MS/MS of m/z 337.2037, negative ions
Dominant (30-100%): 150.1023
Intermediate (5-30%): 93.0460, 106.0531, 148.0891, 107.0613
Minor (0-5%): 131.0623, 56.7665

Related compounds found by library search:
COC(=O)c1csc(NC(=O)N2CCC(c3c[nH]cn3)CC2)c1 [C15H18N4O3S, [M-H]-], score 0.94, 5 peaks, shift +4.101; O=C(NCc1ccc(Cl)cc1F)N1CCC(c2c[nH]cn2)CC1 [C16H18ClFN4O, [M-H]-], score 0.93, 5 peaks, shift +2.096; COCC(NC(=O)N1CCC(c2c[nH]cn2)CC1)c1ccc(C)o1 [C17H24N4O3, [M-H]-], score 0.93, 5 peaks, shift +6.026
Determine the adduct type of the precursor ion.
[M-H]-
Formula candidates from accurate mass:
C12H28ClFN8 (+0.1 ppm), C20H26N4O (+0.9 ppm), C10H24F2N10O (+2.1 ppm), C14H28F2N4O3 (-5.8 ppm), C17H36ClO2P (-9.4 ppm); 26 CHNOPSFCl formulas within 10 ppm
Determine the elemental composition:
C20H26N4O
How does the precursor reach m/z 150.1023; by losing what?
C12H13NO
Which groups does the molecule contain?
urea, benzene ring, piperidine, imidazole
Inferred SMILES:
O=C(NC(c1ccccc1)C1CCC1)N1CCC(c2c[nH]cn2)CC1
Instrument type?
Bruker timsTOF Pro 2
Collision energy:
60 eV
CCS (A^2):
195.1
